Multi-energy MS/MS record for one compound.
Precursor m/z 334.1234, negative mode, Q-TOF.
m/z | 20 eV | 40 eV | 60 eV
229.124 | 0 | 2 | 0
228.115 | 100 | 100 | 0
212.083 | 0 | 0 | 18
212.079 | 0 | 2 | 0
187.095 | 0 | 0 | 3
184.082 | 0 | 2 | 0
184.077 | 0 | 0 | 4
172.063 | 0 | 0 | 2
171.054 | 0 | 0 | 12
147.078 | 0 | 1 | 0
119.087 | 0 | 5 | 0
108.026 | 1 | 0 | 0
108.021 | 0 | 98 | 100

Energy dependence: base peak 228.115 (C13H14N3O-) at low CE -> 108.021 (C4H2N3O-) at high CE.
{"adduct": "[M-H]-", "fragments": "228.115 C13H14N3O-; 212.083 C12H10N3O-; 171.054 C10H7N2O-; 108.021 C4H2N3O-", "formula": "C16H21N3O3S", "smiles": "CC(C)c1ccc(C(=O)Nc2ccn(CCS(C)(=O)=O)n2)cc1"}
